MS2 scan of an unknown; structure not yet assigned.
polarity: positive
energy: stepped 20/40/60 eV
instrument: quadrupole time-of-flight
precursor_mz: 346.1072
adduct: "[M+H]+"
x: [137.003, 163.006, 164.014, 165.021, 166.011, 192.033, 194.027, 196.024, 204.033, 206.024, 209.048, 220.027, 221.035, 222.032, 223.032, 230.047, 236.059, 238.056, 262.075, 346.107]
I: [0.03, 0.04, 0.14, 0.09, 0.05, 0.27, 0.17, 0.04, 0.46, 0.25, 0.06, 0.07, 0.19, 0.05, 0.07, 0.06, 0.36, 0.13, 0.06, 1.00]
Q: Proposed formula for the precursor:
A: C16H17ClN5O2+
Q: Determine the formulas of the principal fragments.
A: 262.075 C13H13ClN3O+, 236.059 C11H11ClN3O+, 230.047 C12H9ClN3+, 220.027 C10H7ClN3O+, 204.033 C10H7ClN3+, 192.033 C9H7ClN3+, 165.021 C8H6ClN2+, 163.006 C8H4ClN2+
Q: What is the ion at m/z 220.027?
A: C10H7ClN3O+
Q: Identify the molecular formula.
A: C16H16ClN5O2
Q: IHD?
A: 11
Q: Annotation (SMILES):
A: COC1CC(c2nnc(C)o2)N(c2ncnc3cc(Cl)ccc23)C1
